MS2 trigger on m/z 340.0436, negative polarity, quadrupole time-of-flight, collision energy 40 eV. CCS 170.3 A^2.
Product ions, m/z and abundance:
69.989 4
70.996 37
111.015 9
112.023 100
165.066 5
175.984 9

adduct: [M-H]-
formula: C13H15N3O4S2
groups: aniline nitrogen; nitro; sulfonamide; benzene ring; thiazole
smiles: Cc1nc(C)c(S(=O)(=O)Nc2c(C)ccc([N+](=O)[O-])c2C)s1
